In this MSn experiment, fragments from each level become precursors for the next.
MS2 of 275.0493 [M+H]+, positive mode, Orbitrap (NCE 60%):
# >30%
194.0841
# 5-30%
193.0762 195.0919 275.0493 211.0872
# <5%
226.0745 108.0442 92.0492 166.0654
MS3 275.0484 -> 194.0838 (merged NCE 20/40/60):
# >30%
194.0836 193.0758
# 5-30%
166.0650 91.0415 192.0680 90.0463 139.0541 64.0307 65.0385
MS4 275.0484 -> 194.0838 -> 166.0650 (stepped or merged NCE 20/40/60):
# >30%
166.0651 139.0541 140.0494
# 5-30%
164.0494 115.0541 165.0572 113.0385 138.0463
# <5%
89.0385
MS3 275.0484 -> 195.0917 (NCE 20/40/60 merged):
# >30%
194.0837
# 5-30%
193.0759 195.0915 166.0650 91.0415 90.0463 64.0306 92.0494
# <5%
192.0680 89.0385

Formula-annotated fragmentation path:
C13H11N2O3S+ -(HO3S)-> C13H10N2+ -(CH2N)-> C12H8N+
C13H11N2O3S+ -(O3S)-> C13H11N2+
FORMULA	C13H10N2O3S
CLASS	Organoheterocyclic compounds > Benzimidazoles > Phenylbenzimidazoles
NAME	Ensulizole
SMILES	c1cccc(-c2nc3ccc(S(=O)(=O)O)cc3[nH]2)c1
